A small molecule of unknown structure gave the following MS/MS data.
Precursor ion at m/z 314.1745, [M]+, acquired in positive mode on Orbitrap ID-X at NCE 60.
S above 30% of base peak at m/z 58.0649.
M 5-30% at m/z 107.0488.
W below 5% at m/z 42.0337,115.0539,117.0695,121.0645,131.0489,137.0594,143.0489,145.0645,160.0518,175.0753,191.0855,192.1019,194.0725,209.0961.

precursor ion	C19H24NO3+
fragments	143.0489 C10H7O+, 107.0488 C7H7O+, 58.0649 C3H8N+
diagnostic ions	107.0488 = hydroxybenzyl; 58.0649 = dimethyliminium
formula	C19H24NO3+
np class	Alkaloids > Tyrosine alkaloids > Isoquinoline alkaloids
groups	phenol, methoxy, quaternary ammonium, benzene ring
name	Magnocurarine
smiles	COc1cc2c(cc1O)C(Cc1ccc(O)cc1)[N+](C)(C)CC2
